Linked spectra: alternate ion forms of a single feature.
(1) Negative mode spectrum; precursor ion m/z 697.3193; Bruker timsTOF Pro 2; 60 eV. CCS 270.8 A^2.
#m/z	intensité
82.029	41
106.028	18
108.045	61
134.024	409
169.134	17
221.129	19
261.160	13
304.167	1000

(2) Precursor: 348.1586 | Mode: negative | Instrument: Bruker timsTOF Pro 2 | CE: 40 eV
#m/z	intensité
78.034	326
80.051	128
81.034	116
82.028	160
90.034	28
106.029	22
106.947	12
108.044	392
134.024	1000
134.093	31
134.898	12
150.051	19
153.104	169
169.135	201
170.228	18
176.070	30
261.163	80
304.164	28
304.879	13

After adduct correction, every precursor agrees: 349.1633 from 697.3193 as [2M-H]-; 349.1659 from 348.1586 as [M-H]-.
Formula: C17H23N3O5
Fragments: from the [M-H]- precursor, 169.135 C9H17N2O-, 153.104 C8H13N2O-, 134.024 C7H4NO2-, 108.044 C6H6NO-, 78.034 C5H4N-
Smiles: C1(=O)N(CCC)CCN(C(=O)c2cccn(CC(=O)O)c2=O)C1(C)C
Name: 2-[3-(2,2-dimethyl-3-oxo-4-propylpiperazine-1-carbonyl)-2-oxo-1,2-dihydropyridin-1-yl]acetic acid
